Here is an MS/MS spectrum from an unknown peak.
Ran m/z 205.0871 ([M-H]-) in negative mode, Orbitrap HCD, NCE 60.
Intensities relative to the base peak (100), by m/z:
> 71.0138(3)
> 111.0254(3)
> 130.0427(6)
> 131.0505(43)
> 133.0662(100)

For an [M-H]- ion, the uncharged species has mass 205.0871 + 1.0073 = 206.0944 Da.
At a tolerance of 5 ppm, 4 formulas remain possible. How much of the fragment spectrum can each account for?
C12H14O3 +0.4 ppm, 98%
C10H16F2S +1.4 ppm, 0%
C5H14N6OS -2.9 ppm, 0%
The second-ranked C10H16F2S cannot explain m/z 133.0662, whereas C12H14O3 assigns it as C9H9O-.
Chosen: C12H14O3. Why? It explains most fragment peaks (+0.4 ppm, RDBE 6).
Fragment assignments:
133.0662 C9H9O-, loss of C3H4O2
131.0505 C9H7O-, loss of C3H6O2 (methyl acetate or propionic acid)
130.0427 C9H6O-, loss of C3H7O2
71.0138 C3H3O2-, loss of C9H10O
For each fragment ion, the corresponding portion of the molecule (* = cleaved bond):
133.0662 *Oc1ccc2c(c1)CCC2
131.0505 *Oc1ccc2c(c1)CCC2
71.0138 *C(C)C(=O)O
Conclusion: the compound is CC(Oc1ccc2c(c1)CCC2)C(=O)O, formula C12H14O3.
